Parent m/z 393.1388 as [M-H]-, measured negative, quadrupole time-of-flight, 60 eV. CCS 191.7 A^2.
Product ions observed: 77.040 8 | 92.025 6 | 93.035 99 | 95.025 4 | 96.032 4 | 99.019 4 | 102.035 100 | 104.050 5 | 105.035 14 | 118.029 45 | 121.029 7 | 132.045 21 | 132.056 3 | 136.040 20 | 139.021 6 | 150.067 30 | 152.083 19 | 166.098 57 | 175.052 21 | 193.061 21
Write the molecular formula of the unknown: C18H20F2N4O4. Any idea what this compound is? 2-(difluoromethoxy)-N-{2-[4-(3-methyl-1,2,4-oxadiazol-5-yl)piperidin-1-yl]-2-oxoethyl}benzamide. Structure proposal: Cc1noc(C2CCN(C(=O)CNC(=O)c3ccccc3OC(F)F)CC2)n1.
